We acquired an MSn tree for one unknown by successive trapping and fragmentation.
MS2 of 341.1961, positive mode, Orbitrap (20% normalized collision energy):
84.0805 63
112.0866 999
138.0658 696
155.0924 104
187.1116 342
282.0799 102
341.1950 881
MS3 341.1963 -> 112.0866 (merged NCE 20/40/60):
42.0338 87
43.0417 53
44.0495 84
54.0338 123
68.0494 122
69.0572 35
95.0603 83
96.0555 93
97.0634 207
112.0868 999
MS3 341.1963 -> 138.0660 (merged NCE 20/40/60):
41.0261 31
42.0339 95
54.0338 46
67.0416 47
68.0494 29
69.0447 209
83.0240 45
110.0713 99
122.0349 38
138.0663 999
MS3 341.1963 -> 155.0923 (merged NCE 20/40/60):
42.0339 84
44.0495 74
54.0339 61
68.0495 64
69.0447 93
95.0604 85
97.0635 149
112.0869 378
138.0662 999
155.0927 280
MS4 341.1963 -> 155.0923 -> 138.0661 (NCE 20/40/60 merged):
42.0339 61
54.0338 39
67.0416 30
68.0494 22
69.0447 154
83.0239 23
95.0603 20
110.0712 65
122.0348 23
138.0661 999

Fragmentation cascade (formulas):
C19H25N4O2+ -(C14H15NO2)-> C5H10N3+
C19H25N4O2+ -(C13H17NO)-> C6H8N3O+
C19H25N4O2+ -(C13H14O)-> C6H11N4O+ -(H3N)-> C6H8N3O+
Precursor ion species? [M+H]+. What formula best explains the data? C19H24N4O2. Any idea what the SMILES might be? c12ccccc1OC1(CCCC1)CC2NC(=O)Nc1cc(C)nn1C.
